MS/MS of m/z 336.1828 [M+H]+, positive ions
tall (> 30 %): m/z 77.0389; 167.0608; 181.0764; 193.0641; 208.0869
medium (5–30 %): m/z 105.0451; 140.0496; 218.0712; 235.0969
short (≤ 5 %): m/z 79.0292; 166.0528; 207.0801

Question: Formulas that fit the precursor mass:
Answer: C16H30FNOS2 (+0.7 ppm), C8H24ClF2N9O (-1.5 ppm), C19H21N5O (+2.7 ppm), C16H27F2NO2S (+7.4 ppm); 26 CHNOPSFCl formulas within 10 ppm
Question: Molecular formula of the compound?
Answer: C19H21N5O
Question: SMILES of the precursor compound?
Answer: Cc1nn(-c2ccccc2)c2nc(C(=O)N3CCNC(C)C3)ccc12
Question: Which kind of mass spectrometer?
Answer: Bruker timsTOF Pro 2
Question: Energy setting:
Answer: 60 eV
Question: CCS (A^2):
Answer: 176.3
